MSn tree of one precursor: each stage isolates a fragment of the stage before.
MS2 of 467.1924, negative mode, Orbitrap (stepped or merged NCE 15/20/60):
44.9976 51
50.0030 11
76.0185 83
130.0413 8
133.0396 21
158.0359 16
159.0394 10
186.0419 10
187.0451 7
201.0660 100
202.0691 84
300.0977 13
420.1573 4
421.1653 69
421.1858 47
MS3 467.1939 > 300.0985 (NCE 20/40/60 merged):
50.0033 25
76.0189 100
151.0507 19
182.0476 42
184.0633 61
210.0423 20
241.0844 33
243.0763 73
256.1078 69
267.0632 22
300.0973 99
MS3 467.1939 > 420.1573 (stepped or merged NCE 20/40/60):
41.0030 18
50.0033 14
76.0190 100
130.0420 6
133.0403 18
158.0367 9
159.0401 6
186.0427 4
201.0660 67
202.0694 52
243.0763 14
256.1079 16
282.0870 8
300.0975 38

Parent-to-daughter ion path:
C24H27N4O6- -(CH5NO)-> C23H22N3O5-
Identify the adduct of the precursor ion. [M+HCOO]-. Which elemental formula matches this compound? C23H26N4O4. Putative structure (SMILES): N(C(=O)c1cnc2c(c1)c(=O)n(C)c(=O)n2-c1ccc(OC)cc1)C1CCCCCC1. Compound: N-CYCLOHEPTYL-1-(4-METHOXYPHENYL)-3-METHYL-2,4-DIOXO-1H,2H,3H,4H-PYRIDO[2,3-D]PYRIMIDINE-6-CARBOXAMIDE.
